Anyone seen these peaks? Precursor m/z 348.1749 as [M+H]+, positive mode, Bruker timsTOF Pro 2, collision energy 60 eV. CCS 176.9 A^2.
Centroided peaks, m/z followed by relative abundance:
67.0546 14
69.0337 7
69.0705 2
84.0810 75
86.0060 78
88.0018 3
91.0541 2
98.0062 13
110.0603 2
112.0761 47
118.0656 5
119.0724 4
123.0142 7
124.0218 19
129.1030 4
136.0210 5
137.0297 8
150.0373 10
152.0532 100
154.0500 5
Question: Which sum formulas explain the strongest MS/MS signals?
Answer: 152.0532 C8H10NS+, 86.0060 C3H4NS+, 84.0810 C5H10N+
Question: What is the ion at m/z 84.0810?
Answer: C5H10N+
Question: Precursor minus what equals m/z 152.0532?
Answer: C10H16N2O2
Question: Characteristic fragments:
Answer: 84.0810 = tetrahydropyridinium (piperidine type)
Question: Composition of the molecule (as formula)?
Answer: C18H25N3O2S
Question: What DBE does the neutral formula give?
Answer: 8
Question: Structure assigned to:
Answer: 1-cyclopropanecarbonyl-N-[1-(1,3-thiazol-2-yl)cyclopentyl]piperidine-3-carboxamide
Question: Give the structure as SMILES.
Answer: O=C(NC1(c2nccs2)CCCC1)C1CCCN(C(=O)C2CC2)C1
